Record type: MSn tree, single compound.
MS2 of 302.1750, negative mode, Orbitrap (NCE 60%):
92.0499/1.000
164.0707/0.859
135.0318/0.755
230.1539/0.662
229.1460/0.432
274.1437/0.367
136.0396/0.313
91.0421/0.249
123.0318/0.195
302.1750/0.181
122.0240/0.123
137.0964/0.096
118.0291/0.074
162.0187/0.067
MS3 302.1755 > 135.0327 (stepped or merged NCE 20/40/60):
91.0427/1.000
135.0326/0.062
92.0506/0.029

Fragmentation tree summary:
C18H24NO3- -(C11H19O)-> C7H5NO2-
1. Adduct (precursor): [M-H]-
2. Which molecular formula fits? C18H25NO3
3. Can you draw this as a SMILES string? CCOC(=O)c1ccc(NC(=O)CCC2CCCCC2)cc1
4. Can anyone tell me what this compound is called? ethyl 4-[(3-cyclohexylpropanoyl)amino]benzoate
